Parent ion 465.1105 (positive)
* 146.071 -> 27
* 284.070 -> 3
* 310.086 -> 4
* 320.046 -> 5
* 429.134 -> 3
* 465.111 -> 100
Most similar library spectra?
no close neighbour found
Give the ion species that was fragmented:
[M+H]+
Best-fit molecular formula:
C22H18Cl2N8
Identify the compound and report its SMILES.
Cc1cnc(-c2cnc(NCCNc3ccc(C#N)cn3)nc2-c2ccc(Cl)cc2Cl)[nH]1
Instrument:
Orbitrap ID-X
Collision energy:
NCE 20
